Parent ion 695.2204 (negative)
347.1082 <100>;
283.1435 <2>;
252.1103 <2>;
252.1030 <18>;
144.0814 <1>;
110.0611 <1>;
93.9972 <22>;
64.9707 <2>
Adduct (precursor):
[2M-H]-
Anyone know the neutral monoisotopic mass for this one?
348.1144
Suggest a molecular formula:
C17H20N2O4S
Annotated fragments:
252.1030 C16H14NO2-, 93.9972 CH4NO2S-
Structure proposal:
CNS(=O)(=O)c1cc(C(=O)NCC2(c3ccccc3)CC2)c(C)o1
Name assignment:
2-methyl-5-(methylsulfamoyl)-N-[(1-phenylcyclopropyl)methyl]furan-3-carboxamide
Which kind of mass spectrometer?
Bruker timsTOF Pro 2
Collision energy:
stepped 20/40/60 eV
CCS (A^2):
250.1
